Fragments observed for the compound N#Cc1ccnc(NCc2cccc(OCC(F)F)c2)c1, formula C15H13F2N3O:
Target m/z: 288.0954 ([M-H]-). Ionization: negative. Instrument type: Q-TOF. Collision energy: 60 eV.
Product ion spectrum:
90.034:4[C6H4N-] 91.029:2[C5H3N2-] 91.031:5 92.027:50 103.033:3 116.026:5 117.035:17[C8H5O-] 117.039:6 117.043:3 118.030:100[C7H4NO-] 119.023:6 120.045:61[C7H6NO-] 144.044:6[C9H6NO-] 168.045:3 194.083:3[C13H10N2-] 195.057:67[C12H7N2O-] 206.044:2 206.050:6 220.052:34 222.068:30[C13H8N3O-]
Ion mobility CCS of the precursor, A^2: 167.6
